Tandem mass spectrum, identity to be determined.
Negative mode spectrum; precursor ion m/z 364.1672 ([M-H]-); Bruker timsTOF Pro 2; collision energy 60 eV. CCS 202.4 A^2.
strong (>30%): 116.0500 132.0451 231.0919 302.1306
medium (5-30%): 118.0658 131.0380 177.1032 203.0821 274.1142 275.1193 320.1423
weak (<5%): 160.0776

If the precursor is [M-H]-, then M = 364.1672 + 1.0073 = 365.1745 Da.
Even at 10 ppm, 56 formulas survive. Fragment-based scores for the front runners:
C14H23N9OS -0.4 ppm, 100%
C21H23N3O3 +1.5 ppm, 100%
C11H21F2N9O3 +2.6 ppm, 100%
C19H28NO4P -3.1 ppm, 100%
Tie-break: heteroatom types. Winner C21H23N3O3 (+1.5 ppm, RDBE 12); runner-up C14H23N9OS needs more element kinds.
Going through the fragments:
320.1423 C19H18N3O2-, loss of C2H4O
302.1306 C19H16N3O-, loss of C2H6O2
231.0919 C16H11N2-, loss of C5H11NO3
203.0821 C11H11N2O2-, loss of C10H11NO
177.1032 C10H13N2O-, loss of C11H9NO2
132.0451 C8H6NO-, loss of C13H16N2O2
131.0380 C8H5NO-, loss of C13H17N2O2
118.0658 C8H8N-, loss of C13H14N2O3
116.0500 C8H6N-, loss of C13H16N2O3
Substructure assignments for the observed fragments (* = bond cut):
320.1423 *N1CCc2cc(C(=O)Nc3cc(C(=O)NCC)ccc3C)ccc21
203.0821 *NC(=O)c1ccc2c(c1)CCN2C(C)=O
177.1032 *Nc1cc(C(=O)NCC)ccc1C
118.0658 *c1ccc2c(c1)CCN2*
Best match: 1-acetyl-N-[5-(ethylcarbamoyl)-2-methylphenyl]-2,3-dihydro-1H-indole-5-carboxamide (C21H23N3O3), SMILES CCNC(=O)c1ccc(C)c(NC(=O)c2ccc3c(c2)CCN3C(C)=O)c1
